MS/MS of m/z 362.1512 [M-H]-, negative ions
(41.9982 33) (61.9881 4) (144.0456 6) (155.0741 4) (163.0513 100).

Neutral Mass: 363.1583
Formula: C21H21N3O3
Fragments: 163.0513 C8H7N2O2-; 155.0741 C11H9N-; 144.0456 C9H6NO-; 41.9982 CNO-
Np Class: Alkaloids / Anthranilic acid alkaloids
Smiles: CC1(C)C=CN2C(=O)C3=CCCN3C(=O)C2CC12Nc1ccccc1C2=O
Name: Austamide
Reported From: Aspergillus ustus
Instrument: Orbitrap ID-X
Collision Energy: NCE 60
